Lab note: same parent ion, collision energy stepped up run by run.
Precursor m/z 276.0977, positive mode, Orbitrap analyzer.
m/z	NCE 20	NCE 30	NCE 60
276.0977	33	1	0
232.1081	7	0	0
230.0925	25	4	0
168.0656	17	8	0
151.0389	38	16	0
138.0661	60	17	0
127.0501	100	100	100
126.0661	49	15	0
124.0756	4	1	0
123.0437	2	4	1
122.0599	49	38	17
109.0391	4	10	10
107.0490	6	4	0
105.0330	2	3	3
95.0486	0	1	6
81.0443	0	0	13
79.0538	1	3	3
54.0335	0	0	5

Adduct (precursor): [M+H]+. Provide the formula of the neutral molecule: C13H13N3O4. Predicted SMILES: Cc1ncc(C(=O)N2CCc3occc3C2C(=O)O)[nH]1.
